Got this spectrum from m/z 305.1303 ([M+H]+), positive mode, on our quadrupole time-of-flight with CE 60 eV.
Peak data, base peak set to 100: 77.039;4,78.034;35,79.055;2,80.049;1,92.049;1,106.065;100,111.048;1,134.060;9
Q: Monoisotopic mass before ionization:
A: 304.1223
Q: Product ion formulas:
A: 134.060 C8H8NO+; 106.065 C7H8N+; 78.034 C5H4N+
Q: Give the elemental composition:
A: C16H17FN2O3
Q: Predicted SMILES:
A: COc1cc(OC)c(NC(=O)CCc2ccccn2)cc1F
